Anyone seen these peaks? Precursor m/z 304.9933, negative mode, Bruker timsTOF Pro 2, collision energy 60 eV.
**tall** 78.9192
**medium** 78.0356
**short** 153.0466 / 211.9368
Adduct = [M-H]-
Formula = C13H11BrN2O2
Fragments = 211.9368 C7H3BrNO2-; 78.9192 Br-; 78.0356 C5H4N-
Diagnostic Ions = 78.9192 = bromide
Rdbe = 9
Smiles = COc1cc(NC(=O)c2cccnc2)ccc1Br
